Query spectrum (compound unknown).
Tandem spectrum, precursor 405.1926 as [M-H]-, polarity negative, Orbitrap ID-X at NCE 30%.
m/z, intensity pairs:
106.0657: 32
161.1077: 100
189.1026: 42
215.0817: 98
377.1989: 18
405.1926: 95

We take [M-H]-, so the intact neutral weighs 405.1926 + 1.0073 = 406.1999 Da.
The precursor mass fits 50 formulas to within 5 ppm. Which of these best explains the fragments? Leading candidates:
C18H27ClN8O +0.6 ppm, 94%
C17H27N8O2P +1.0 ppm, 94%
C23H26N4O3 -1.5 ppm, 94%
Tie-break: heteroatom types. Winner C23H26N4O3 (-1.5 ppm, RDBE 13); runner-up C18H27ClN8O needs more element kinds.
Main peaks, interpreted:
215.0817 C12H11N2O2-, loss of C11H14N2O
189.1026 C11H13N2O-, loss of C12H12N2O2
161.1077 C10H13N2-, loss of C13H12N2O3
106.0657 C7H8N-, loss of C16H17N3O3
Cleavage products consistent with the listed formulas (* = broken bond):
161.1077 *N1CCN(c2ccccc2)CC1
Formula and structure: C23H26N4O3; O=C(Nc1ccc(C(=O)N2CCCC2)cc1)C(=O)N1CCN(c2ccccc2)CC1
